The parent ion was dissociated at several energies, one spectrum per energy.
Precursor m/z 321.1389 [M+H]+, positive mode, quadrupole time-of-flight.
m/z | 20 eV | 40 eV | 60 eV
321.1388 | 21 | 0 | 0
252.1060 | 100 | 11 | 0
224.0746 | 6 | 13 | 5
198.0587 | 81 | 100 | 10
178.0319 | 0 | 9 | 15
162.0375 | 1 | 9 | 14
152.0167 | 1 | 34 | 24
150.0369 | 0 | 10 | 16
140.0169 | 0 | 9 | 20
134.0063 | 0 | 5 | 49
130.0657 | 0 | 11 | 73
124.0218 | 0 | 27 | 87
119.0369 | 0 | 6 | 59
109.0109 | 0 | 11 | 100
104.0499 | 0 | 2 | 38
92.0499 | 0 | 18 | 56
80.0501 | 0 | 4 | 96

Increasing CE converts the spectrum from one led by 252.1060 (C13H18NO2S+) to one led by 109.0109 (C6H5S+).
Fragments: 252.1060 C13H18NO2S+, 224.0746 C11H14NO2S+, 198.0587 C9H12NO2S+, 178.0319 C9H8NOS+, 162.0375 C9H8NS+, 152.0167 C7H6NOS+, 150.0369 C8H8NS+, 140.0169 C6H6NOS+
Formula: C15H20N4O2S
Smiles: CCS(=O)(=O)c1ccccc1N1CCC(n2ccnn2)CC1
